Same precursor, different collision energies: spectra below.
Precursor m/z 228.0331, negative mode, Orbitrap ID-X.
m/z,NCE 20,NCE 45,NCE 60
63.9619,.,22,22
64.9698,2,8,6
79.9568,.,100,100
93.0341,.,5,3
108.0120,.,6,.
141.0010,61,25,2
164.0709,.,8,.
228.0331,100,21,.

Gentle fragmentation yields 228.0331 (C9H10NO4S-) as the main ion, while stronger fragmentation makes 79.9568 (O3S-) the main ion.
Which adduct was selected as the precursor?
[M-H]-
Write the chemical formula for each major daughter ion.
141.0010 C6H5O2S-, 79.9568 O3S-, 63.9619 O2S-
Which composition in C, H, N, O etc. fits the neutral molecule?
C9H11NO4S
Assigned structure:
CN(C)S(=O)(=O)c1ccccc1C(=O)O
